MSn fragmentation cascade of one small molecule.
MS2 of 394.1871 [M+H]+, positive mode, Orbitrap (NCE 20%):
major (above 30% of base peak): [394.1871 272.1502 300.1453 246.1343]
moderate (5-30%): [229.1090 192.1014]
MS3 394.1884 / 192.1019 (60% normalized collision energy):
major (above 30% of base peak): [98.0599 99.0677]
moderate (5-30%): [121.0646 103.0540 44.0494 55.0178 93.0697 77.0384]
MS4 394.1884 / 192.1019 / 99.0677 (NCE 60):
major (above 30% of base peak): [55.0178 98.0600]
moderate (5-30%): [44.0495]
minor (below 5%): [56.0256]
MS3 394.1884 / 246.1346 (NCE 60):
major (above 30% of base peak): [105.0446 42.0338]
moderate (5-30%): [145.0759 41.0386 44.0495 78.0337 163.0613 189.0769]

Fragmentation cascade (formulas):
C21H24N5O3+, minus C10H10N4O gives C11H14NO2+, minus C6H5O gives C5H9NO+
C21H24N5O3+, minus C9H8O2 gives C12H16N5O+
Provide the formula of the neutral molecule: C21H23N5O3
Propose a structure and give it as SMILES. CC(Oc1ccccc1)C(=O)NCCn1nc(-c2cccnc2)n(C2CC2)c1=O
